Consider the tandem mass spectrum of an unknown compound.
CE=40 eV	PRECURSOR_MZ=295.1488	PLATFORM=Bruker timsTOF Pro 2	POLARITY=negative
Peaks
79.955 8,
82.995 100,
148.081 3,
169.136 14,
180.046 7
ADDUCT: [M-H]-
FORMULA: C15H24N2O2S
SMILES: CCC(CC)C(NC(=O)CN(C)C(C)=O)c1cccs1
